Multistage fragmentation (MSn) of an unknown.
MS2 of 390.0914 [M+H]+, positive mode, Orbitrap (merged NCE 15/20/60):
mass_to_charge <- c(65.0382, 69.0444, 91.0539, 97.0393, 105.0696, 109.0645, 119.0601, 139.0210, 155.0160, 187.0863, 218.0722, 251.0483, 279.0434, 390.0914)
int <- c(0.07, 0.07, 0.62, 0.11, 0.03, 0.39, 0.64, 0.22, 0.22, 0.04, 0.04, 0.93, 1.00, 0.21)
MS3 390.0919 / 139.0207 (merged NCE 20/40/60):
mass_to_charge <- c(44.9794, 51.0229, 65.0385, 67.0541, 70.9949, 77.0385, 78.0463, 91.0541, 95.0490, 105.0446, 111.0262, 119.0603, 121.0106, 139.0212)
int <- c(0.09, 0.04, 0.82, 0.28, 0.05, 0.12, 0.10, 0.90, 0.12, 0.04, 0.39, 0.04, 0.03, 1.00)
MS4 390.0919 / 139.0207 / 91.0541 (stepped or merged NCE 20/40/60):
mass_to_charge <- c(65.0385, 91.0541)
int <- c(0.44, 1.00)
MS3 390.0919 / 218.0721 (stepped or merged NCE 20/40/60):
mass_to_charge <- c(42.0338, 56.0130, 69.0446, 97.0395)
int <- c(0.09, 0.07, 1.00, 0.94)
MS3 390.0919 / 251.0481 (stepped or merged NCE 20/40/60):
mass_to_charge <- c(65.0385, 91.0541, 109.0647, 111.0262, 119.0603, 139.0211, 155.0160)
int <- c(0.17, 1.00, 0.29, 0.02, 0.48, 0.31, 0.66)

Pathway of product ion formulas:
C18H17FN3O4S+, minus C11H10FN3O3 gives C7H7OS+, minus OS gives C7H7+
C18H17FN3O4S+, minus C7H8O3S gives C11H9FN3O+
C18H17FN3O4S+, minus C7H6FNO gives C11H11N2O3S+
Question: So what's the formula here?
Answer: C18H16FN3O4S
Question: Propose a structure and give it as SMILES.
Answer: Cc1ccc(S(=O)(=O)n2ccn(CC(=O)Nc3cccc(F)c3)c2=O)cc1
